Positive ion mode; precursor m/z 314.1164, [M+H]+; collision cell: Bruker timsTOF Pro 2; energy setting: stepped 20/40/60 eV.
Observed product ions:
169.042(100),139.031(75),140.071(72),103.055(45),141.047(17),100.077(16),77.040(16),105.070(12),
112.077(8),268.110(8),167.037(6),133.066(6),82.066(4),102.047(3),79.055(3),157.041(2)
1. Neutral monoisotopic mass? 313.1081
2. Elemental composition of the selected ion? C15H21ClNO4+
3. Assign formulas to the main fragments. 169.042 C9H10ClO+, 141.047 C8H10Cl+, 140.071 C7H10NO2+, 139.031 C8H8Cl+, 103.055 C8H7+
4. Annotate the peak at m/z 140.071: C7H10NO2+
5. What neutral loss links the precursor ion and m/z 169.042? C6H11NO3
6. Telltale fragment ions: 77.040 = phenyl
7. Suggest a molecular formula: C15H20ClNO4
8. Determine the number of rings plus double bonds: 6
9. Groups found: carboxylic acid; amide; benzene ring; aryl chloride
10. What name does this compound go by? 4-[2-(4-chloro-3,5-dimethylphenoxy)acetamido]pentanoic acid
11. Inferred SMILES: Clc1c(C)cc(OCC(=O)NC(C)CCC(=O)O)cc1C
